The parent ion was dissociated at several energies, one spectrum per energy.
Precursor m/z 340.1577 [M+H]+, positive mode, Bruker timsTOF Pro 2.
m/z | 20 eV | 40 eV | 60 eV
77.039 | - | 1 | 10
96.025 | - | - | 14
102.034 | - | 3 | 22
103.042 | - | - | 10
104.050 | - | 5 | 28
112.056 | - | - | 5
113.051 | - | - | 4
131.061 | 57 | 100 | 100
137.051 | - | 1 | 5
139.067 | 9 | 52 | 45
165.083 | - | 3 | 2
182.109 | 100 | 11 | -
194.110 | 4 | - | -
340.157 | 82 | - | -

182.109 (C9H13FN3+) is most intense at low collision energy but is overtaken by 131.061 (C8H7N2+) at high collision energy.
What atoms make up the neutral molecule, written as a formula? C18H18FN5O. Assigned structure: N#Cc1ccc(NCC(=O)N2CCN(c3ccc(F)cn3)CC2)cc1. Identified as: 4-({2-[4-(5-fluoropyridin-2-yl)piperazin-1-yl]-2-oxoethyl}amino)benzonitrile.
